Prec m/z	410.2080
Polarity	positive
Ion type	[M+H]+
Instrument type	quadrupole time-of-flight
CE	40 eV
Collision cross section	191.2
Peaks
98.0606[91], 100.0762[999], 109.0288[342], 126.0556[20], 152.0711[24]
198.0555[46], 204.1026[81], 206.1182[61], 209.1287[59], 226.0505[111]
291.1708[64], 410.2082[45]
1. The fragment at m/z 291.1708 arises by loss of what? C7H5NO
2. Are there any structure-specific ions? 100.0762 = methylene-morpholinium
3. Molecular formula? C23H27N3O4
4. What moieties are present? amide, tertiary amine, nitrile, benzene ring, piperidine, morpholine, furan
5. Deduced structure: N#Cc1cccc(OCc2ccoc2C(=O)N2CCCC(CN3CCOCC3)C2)c1
6. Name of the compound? 3-({2-[(3S)-3-[(morpholin-4-yl)methyl]piperidine-1-carbonyl]furan-3-yl}methoxy)benzonitrile
